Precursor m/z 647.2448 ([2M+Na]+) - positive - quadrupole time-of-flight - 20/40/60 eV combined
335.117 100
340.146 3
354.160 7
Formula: C18H17FN2O2
